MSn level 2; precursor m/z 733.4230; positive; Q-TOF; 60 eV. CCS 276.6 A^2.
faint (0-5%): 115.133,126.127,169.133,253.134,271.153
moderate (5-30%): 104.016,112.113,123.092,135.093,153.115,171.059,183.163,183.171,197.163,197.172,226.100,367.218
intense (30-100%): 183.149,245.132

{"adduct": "[2M+H]+", "formula": "C18H30N4O2S", "rdbe": "6", "smiles": "n1cc(C2CS(=O)CCN2CC(=O)N2C(C)CCCC2C)cn1CC"}
